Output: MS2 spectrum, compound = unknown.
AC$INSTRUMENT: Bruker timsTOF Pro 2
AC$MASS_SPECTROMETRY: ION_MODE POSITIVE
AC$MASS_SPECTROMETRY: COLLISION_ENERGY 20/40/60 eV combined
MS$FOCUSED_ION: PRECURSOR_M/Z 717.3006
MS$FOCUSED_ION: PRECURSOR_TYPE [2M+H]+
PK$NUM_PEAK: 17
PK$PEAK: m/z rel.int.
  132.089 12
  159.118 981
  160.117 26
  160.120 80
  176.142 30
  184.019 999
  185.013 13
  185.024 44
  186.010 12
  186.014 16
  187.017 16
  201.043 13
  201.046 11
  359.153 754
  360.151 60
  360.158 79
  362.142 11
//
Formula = C18H22N4O2S
Groups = amide, thioether, benzene ring, pyrimidine
Smiles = CC(NC(=O)CSc1nc(N)cc(=O)[nH]1)c1ccc2c(c1)CCCC2
